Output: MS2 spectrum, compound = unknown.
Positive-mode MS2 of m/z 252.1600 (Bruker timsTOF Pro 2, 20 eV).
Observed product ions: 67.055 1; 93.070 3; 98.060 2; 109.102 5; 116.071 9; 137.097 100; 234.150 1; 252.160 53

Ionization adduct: [M+H]+. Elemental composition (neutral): C14H21NO3. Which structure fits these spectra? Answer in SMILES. CC1CCC(=CC(=O)N2CCC(C(=O)O)C2)CC1.
